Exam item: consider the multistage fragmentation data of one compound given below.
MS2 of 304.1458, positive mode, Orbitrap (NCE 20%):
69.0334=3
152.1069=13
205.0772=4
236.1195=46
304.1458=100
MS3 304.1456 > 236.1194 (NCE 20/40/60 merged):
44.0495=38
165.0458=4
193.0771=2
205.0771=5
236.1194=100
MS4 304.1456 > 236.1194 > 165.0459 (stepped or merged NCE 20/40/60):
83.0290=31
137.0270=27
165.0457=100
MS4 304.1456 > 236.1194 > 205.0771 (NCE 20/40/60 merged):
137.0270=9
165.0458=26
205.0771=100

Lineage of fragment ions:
C16H19FN3O2+ -(C4H4O)-> C12H15FN3O+ -(C4H9N)-> C8H6FN2O+
C16H19FN3O2+ -(C4H4O)-> C12H15FN3O+ -(CH5N)-> C11H10FN2O+
Ion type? [M+H]+. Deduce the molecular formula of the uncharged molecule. C16H18FN3O2. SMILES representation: CN(CC1CN(c2nc3ccc(F)cc3o2)C1)C(=O)C1CC1. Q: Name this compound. N-{[1-(6-fluoro-1,3-benzoxazol-2-yl)azetidin-3-yl]methyl}-N-methylcyclopropanecarboxamide.
